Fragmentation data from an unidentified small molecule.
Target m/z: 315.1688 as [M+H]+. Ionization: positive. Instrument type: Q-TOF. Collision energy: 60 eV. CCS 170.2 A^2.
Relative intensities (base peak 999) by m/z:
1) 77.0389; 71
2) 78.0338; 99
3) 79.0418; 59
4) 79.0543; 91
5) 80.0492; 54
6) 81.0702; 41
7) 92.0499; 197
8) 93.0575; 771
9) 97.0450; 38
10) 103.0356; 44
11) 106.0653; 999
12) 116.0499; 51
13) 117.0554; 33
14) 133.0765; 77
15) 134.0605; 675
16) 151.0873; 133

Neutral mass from [M+H]+: 315.1688 - 1.0073 = 314.1615 Da.
Accurate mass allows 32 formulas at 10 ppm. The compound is C16H21F3N2O (+2.9 ppm, 6 rings plus double bonds).
Main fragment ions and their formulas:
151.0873 C8H11N2O+, loss of C8H11F3
134.0605 C8H8NO+, loss of C8H14F3N
106.0653 C7H8N+, loss of C9H14F3NO
93.0575 C6H7N+, loss of C10H15F3NO
92.0499 C6H6N+, loss of C10H16F3NO
79.0543 C6H7+, loss of C10H15F3N2O
78.0338 C5H4N+, loss of C11H18F3NO
Observed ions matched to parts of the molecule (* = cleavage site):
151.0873 *NC(=O)CCc1cccnc1
134.0605 *C(=O)CCc1cccnc1
106.0653 *CCc1cccnc1
93.0575 *Cc1cccnc1
The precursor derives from 3-(pyridin-3-yl)-N-[(1S,2S)-2-(2,2,2-trifluoroethyl)cyclohexyl]propanamide (C16H21F3N2O), SMILES O=C(CCc1cccnc1)NC1CCCCC1CC(F)(F)F.
